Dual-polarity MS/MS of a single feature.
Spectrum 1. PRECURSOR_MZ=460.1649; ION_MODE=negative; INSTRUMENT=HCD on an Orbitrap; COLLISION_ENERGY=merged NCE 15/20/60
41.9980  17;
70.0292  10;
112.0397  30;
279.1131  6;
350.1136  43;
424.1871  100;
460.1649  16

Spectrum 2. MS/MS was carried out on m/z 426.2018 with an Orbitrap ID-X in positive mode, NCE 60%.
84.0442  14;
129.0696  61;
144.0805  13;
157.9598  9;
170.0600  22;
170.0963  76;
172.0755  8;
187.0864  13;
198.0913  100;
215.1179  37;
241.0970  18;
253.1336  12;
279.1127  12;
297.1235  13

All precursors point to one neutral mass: 425.1955 from 460.1649 as [M+Cl]-; 425.1945 from 426.2018 as [M+H]+.
formula	C23H27N3O5
fragments	from the [M+H]+ precursor, 215.1179 C13H15N2O+; 198.0913 C13H12NO+; 170.0963 C12H12N+; 170.0600 C11H8NO+; 129.0696 C10H9+
smiles	CC(C)(C)OC(=O)NCCCC#Cc1cccc2c1CN(C1CCC(=O)NC1=O)C2=O
